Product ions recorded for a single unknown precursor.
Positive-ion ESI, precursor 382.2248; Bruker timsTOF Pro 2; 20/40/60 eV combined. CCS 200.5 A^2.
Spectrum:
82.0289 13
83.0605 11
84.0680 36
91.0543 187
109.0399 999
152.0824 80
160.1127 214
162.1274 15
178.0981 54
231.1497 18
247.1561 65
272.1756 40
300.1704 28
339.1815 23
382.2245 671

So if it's [M+H]+, the molecule itself is 382.2248 - 1.0073 = 381.2175 Da.
formula_candidates=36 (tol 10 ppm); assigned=C21H27N5O2; error=+2.8 ppm; rdbe=11
Fragments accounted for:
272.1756 C16H22N3O+, loss of C5H6N2O
247.1561 C13H19N4O+, loss of C8H9NO
178.0981 C9H12N3O+, loss of C12H16N2O
160.1127 C11H14N+, loss of C10H14N4O2
152.0824 C7H10N3O+, loss of C14H18N2O
109.0399 C5H5N2O+, loss of C16H23N3O
91.0543 C7H7+, loss of C14H21N5O2; benzyl/tropylium
84.0680 C4H8N2+, loss of C17H20N3O2
Which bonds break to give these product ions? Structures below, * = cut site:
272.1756 *N1CCN(C2CCCN(Cc3ccccc3)C2=O)CC1
247.1561 *CCCC(*)N1CCN(C(=O)c2cnn(C)c2)CC1
178.0981 *CCN(CC*)C(=O)c1cnn(C)c1
109.0399 *C(=O)c1cnn(C)c1
So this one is 1-benzyl-3-[4-(1-methyl-1H-pyrazole-4-carbonyl)piperazin-1-yl]piperidin-2-one, C21H27N5O2, with SMILES C1(=O)C(N2CCN(C(=O)c3cnn(C)c3)CC2)CCCN1Cc1ccccc1.
WARNING: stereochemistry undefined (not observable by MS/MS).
